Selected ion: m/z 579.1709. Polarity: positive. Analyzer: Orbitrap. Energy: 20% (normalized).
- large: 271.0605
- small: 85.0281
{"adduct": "[M+H]+", "candidate_formulas": "C27H30O14 (+0.1 ppm), C19H34N2O16S (+1.2 ppm), C16H23F5N10O8 (+2.7 ppm); 397 CHNOPSFCl formulas within 5 ppm", "formula": "C27H30O14", "fragments": "271.0605 C15H11O5+", "class": "Flavonoids / Flavonoid glycosides", "name": "Rhoifolin", "smiles": "CC1OC(OC2C(Oc3cc(O)c4c(=O)cc(-c5ccc(O)cc5)oc4c3)OC(CO)C(O)C2O)C(O)C(O)C1O"}
